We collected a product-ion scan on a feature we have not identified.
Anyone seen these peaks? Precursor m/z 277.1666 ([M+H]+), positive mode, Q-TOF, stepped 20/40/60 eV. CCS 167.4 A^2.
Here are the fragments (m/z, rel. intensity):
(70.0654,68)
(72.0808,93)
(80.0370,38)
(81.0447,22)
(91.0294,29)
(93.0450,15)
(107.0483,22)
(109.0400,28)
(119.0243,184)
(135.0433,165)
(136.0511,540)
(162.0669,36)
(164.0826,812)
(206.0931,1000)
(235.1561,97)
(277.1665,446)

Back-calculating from [M+H]+, 277.1666 - 1.0073 yields a neutral mass of 276.1593 Da.
9 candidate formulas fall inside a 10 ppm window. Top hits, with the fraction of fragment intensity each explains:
C11H21FN4O3 -1.6 ppm, 7%
C14H20N4O2 +2.5 ppm, 100%
C9H21ClN8 +5.6 ppm, 59%
The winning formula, C14H20N4O2, shows a +2.5 ppm deviation and RDBE 7.
Annotated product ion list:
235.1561 C12H19N4O+, loss of ketene (C2H2O)
206.0931 C10H12N3O2+, loss of pyrrolidine (C4H9N)
164.0826 C8H10N3O+, loss of C6H11NO
136.0511 C6H6N3O+, loss of C8H15NO
119.0243 C6H3N2O+, loss of C8H18N2O
Verdict: CCN(C(C)=O)c1ccc(NC(=O)N2CCCC2)cn1 (formula C14H20N4O2).
